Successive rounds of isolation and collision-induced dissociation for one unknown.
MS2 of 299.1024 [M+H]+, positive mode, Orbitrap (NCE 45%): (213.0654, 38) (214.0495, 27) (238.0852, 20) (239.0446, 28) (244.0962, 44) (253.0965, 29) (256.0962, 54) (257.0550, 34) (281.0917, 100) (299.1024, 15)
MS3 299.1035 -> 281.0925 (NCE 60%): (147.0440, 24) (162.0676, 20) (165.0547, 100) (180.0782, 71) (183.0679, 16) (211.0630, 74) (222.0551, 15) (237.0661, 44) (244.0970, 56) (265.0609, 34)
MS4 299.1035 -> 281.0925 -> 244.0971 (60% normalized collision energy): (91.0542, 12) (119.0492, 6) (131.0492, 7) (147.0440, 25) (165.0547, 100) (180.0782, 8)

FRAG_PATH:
C16H15N2O4+ -(H2O)-> C16H13N2O3+
Q: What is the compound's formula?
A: C16H14N2O4
Q: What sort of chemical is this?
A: Benzopyrans / 1-benzopyrans
Q: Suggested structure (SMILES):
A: CC(C)c1ccc2oc3nc(N)c(C(=O)O)cc3c(=O)c2c1
Q: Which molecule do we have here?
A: amlexanox
